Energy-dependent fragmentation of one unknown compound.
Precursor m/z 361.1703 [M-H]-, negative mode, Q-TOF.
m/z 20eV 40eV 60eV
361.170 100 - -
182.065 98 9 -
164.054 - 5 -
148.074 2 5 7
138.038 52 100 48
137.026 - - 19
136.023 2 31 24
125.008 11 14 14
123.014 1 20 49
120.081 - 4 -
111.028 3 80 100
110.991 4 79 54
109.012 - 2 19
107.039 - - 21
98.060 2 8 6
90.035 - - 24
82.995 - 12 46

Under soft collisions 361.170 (C18H25N4O2S-) leads; under hard collisions 111.028 (C6H7S-) leads.
Fragments: 182.065 C9H12NOS-, 138.038 C7H8NS-, 136.023 C7H6NS-, 125.008 C6H5OS-, 123.014 C6H5NS-, 111.028 C6H7S-, 110.991 C5H3OS-, 109.012 C6H5S-
Formula: C18H26N4O2S
Name: N-[1-(butan-2-yl)-5-methyl-1H-pyrazol-4-yl]-2-methyl-6-(thiophen-3-yl)morpholine-4-carboxamide
Smiles: CCC(C)n1ncc(NC(=O)N2CC(C)OC(c3ccsc3)C2)c1C
